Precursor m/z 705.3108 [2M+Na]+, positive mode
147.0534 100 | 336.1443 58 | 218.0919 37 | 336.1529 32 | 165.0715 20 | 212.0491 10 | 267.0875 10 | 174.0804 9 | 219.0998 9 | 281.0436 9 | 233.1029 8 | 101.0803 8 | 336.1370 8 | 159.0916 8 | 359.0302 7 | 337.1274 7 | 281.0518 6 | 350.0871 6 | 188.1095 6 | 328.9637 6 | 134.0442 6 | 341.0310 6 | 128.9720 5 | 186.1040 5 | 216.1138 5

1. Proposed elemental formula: C16H19N7O2
2. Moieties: amide, benzene ring
3. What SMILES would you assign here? CCc1noc(CN(C)C(=O)C(C)n2nnc(-c3ccccc3)n2)n1
4. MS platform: Bruker timsTOF Pro 2
5. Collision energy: 60 eV
6. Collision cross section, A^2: 249.3
